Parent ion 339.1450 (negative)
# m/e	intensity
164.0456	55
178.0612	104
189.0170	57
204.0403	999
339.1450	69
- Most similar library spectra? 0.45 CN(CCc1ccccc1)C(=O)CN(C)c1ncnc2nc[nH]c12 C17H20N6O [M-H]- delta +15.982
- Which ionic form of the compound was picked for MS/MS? [M-H]-
- Neutral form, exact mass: 340.1535
- Based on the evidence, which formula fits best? C18H20N4O3
- Which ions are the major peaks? 204.0403 C9H6N3O3-; 189.0170 C8H3N3O3-; 178.0612 C8H8N3O2-
- What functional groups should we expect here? amide, benzene ring, pyrimidine
- SMILES: n1oc2nc(C)n(CC(=O)Nc3c(C)cc(C)cc3C)c(=O)c2c1C
- Substance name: 2-{3,6-DIMETHYL-4-OXO-4H,5H-[1,2]OXAZOLO[5,4-D]PYRIMIDIN-5-YL}-N-(2,4,6-TRIMETHYLPHENYL)ACETAMIDE
- Instrument: Orbitrap ID-X
- CE: NCE 20%
